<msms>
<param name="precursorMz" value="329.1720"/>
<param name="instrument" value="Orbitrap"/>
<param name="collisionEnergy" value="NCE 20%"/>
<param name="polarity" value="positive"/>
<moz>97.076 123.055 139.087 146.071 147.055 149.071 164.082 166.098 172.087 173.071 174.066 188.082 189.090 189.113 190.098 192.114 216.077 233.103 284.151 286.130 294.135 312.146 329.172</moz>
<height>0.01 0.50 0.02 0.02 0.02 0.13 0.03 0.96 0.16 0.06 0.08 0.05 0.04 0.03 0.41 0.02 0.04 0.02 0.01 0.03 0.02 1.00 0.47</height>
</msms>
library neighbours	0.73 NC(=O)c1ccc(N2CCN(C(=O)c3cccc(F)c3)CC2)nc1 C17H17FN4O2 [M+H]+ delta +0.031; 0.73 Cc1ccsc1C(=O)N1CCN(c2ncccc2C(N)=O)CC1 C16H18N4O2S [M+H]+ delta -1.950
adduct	[M+H]+
formula	C16H20N6O2
precursor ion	C16H21N6O2+
neutral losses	H3N (ammonia) to 312.146
smiles	Cc1cc(C(=O)N2CCN(c3ncccc3C(N)=O)CC2)n(C)n1
